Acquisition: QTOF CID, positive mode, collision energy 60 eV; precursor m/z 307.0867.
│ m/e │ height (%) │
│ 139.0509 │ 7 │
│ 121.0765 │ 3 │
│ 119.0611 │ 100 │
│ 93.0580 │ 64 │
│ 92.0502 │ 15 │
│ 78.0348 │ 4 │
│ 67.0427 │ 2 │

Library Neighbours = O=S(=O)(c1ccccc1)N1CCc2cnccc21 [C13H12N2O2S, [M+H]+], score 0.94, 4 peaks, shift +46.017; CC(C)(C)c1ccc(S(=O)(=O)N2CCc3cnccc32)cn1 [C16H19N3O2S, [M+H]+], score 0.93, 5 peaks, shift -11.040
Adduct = [M+H]+
Candidate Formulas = C13H11F5N2O (+0.9 ppm), C13H14N4O3S (+2.5 ppm), C9H18F3N2O2PS (+5.1 ppm), C12H17Cl2FN4 (-6.6 ppm), C10H20F2O4S2 (+7.6 ppm); 64 CHNOPSFCl formulas within 10 ppm
Formula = C13H14N4O3S
Fragments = 119.0611 C7H7N2+; 93.0580 C6H7N+; 92.0502 C6H6N+
Groups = amide; sulfonamide; pyridine
Smiles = Cn1cc(S(=O)(=O)N2CCc3cnccc32)cc1C(N)=O
